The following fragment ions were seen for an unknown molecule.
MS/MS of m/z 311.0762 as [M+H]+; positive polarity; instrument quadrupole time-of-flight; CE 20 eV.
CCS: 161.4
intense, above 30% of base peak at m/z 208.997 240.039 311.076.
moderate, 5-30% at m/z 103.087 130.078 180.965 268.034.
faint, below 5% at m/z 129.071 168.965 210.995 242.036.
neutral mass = 310.0681
precursor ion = C14H20BrN2O+
fragments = 268.034 C12H15BrNO+, 240.039 C11H15BrN+, 208.997 C10H10Br+, 180.965 C8H6Br+, 168.965 C7H6Br+, 130.078 C10H10+, 129.071 C10H9+, 103.087 C4H11N2O+
formula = C14H19BrN2O
rdbe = 6
groups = amide, primary amine, benzene ring, aryl bromide
smiles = CC(N)C(=O)N(C)CC1(c2ccc(Br)cc2)CC1
